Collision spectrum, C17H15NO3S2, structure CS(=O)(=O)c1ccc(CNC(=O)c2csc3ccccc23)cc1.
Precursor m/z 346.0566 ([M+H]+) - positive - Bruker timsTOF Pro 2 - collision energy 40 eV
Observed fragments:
big peaks (> 30 %):
107.0494
mid-size peaks (5–30 %):
161.0061 [C9H5OS+], 250.0451 [C16H10OS+]
small peaks (≤ 5 %):
77.0390 [C6H5+], 135.0265 [C8H7S+], 329.0302 [C17H13O3S2+]
